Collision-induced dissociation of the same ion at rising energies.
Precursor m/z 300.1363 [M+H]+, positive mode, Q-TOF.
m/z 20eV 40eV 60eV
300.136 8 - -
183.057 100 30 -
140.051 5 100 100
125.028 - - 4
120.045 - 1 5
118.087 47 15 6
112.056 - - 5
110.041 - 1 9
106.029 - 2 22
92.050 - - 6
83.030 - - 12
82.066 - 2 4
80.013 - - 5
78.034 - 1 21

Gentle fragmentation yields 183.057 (C8H8FN2O2+) as the main ion, while stronger fragmentation makes 140.051 (C7H7FNO+) the main ion.
Fragments: 183.057 C8H8FN2O2+; 140.051 C7H7FNO+; 118.087 C5H12NO2+; 78.034 C5H4N+
Formula: C13H18FN3O4
Smiles: COc1ccnc(CNC(=O)N2CC(O)CC2CO)c1F
Name: (2S,4S)-N-[(3-fluoro-4-methoxypyridin-2-yl)methyl]-4-hydroxy-2-(hydroxymethyl)pyrrolidine-1-carboxamide
